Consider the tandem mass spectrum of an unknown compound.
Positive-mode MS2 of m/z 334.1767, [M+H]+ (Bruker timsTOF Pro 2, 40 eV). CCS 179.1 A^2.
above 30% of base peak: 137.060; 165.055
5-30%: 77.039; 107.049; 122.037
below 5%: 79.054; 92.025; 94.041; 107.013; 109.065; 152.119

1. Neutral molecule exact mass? 333.1689
2. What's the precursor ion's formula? C17H24N3O4+
3. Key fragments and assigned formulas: 165.055 C9H9O3+; 137.060 C8H9O2+; 107.049 C7H7O+
4. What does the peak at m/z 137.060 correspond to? C8H9O2+
5. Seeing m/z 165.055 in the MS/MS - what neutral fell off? C8H15N3O
6. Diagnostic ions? 77.039 = phenyl
7. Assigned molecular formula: C17H23N3O4
8. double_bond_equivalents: 8
9. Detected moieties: amide; methoxy; urea; benzene ring; piperidine
10. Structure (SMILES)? COc1cc(OC)cc(C(=O)N2CCCC(N3CCNC3=O)C2)c1
11. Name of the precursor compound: 1-[1-(3,5-dimethoxybenzoyl)piperidin-3-yl]imidazolidin-2-one
